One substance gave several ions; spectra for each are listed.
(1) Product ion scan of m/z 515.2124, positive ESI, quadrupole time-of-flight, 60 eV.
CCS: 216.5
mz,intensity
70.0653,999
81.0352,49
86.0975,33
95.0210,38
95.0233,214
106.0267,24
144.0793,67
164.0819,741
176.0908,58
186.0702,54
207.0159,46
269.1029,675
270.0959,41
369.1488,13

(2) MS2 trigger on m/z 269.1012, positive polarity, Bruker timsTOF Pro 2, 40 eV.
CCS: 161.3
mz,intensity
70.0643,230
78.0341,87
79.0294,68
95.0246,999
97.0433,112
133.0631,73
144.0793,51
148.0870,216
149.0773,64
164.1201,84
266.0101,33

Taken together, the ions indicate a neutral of 246.1116 from 515.2124 as [2M+Na]+; 246.1120 from 269.1012 as [M+Na]+.
formula: C12H14N4O2
fragments: from the [2M+Na]+ precursor, 164.0819 C8H10N3O+; 144.0793 C8H11NNa+; 95.0233 C4H3N2O+; 81.0352 C5H5O+; 70.0653 C4H8N+
smiles: Cc1cc(C2CCCN2C(=O)c2cc[nH]n2)no1
